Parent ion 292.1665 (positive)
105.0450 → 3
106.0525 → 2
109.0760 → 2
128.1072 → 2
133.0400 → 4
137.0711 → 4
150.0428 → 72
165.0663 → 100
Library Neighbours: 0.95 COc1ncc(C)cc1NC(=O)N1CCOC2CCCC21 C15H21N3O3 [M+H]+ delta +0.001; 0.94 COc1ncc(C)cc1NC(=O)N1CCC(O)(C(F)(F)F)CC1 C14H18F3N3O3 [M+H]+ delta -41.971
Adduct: [M+H]+
Formula: C15H21N3O3
Precursor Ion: C15H22N3O3+
Smiles: C1CC2(CCN(C(=O)Nc3cc(C)cnc3OC)C2)CO1
Instrument: Bruker timsTOF Pro 2
Collision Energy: 40 eV
Ccs: 176.4
